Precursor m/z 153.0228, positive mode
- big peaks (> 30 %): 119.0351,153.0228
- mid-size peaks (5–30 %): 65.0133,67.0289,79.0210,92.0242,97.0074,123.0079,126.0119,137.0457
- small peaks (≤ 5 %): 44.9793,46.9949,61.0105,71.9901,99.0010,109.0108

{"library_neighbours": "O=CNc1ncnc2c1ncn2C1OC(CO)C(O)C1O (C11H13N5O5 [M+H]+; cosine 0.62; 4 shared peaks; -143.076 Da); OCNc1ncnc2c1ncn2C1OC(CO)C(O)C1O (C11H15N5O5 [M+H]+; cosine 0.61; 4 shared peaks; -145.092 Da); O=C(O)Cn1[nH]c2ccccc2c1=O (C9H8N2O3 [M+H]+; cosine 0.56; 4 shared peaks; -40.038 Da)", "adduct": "[M+H]+", "formula": "C5H4N4S", "precursor_ion": "C5H5N4S+", "class": "Organoheterocyclic compounds > Imidazopyrimidines > Purines and purine derivatives", "groups": "thiol, imidazole, pyrimidine", "smiles": "Sc1ncnc2nc[nH]c12", "name": "mercaptopurine", "instrument": "Orbitrap ID-X, MSn scans merged into one pseudo-MS2", "collision_energy": "NCE 20/30/40/45/60 merged"}
